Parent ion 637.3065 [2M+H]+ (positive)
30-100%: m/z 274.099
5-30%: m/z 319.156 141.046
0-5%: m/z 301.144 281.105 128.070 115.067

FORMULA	C16H19FN4O2
PRECURSOR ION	C32H39F2N8O4+
FRAGMENTS	141.046 C6H6FN2O+
GROUPS	amide, benzene ring, pyrazole
SMILES	c1(C(=O)Nc2cc(C(=O)N(C)C)ccc2C)cnn(CCF)c1
NAME	N-[5-(dimethylcarbamoyl)-2-methylphenyl]-1-(2-fluoroethyl)-1H-pyrazole-4-carboxamide
INSTRUMENT	Bruker timsTOF Pro 2
COLLISION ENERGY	60 eV
CCS	242.1
